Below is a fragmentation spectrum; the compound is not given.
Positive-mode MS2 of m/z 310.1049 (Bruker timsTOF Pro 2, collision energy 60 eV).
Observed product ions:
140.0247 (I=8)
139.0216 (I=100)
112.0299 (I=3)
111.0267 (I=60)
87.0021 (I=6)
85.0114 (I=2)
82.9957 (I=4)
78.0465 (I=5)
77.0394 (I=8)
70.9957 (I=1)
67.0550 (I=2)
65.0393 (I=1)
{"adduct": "[M+H]+", "formula": "C14H19N3OS2", "smiles": "c1(CNC(=O)c2csc(C)c2C)nnc(C(C)(C)C)s1", "name": "N-[(5-tert-butyl-1,3,4-thiadiazol-2-yl)methyl]-4,5-dimethylthiophene-3-carboxamide"}
